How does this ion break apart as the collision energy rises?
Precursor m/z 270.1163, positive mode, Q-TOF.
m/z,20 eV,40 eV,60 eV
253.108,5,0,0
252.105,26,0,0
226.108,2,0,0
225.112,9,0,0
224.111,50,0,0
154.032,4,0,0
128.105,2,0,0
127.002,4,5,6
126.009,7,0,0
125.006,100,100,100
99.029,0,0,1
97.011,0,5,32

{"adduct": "[M+H]+", "fragments": "252.105 C13H18NO2S+, 224.111 C12H18NOS+, 125.006 C6H5OS+, 97.011 C5H5S+", "formula": "C13H19NO3S", "smiles": "CCC(CC)(CNC(=O)c1sccc1C)C(=O)O"}
